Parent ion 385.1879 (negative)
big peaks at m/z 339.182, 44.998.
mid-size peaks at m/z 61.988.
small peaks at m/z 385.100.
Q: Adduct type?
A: [M+HCOO]-
Q: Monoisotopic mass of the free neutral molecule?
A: 340.1899
Q: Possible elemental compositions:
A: C9H22F2N10O2 (+0.5 ppm), C19H24N4O2 (-0.7 ppm), C19H32OS2 (+0.7 ppm); 18 CHNOPSFCl formulas within 5 ppm
Q: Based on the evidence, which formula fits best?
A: C19H24N4O2
Q: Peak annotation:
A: 339.182 C19H23N4O2-
Q: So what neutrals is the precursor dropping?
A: CH2O2 (formic acid from the adduct) to 339.182
Q: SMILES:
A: CC(C)CC(=O)N1CCc2cc(CNC(=O)c3ccnn3C)ccc21
Q: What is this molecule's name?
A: 1-METHYL-N-{[1-(3-METHYLBUTANOYL)-2,3-DIHYDRO-1H-INDOL-5-YL]METHYL}-1H-PYRAZOLE-5-CARBOXAMIDE
Q: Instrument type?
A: Orbitrap ID-X
Q: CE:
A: 15% (normalized)
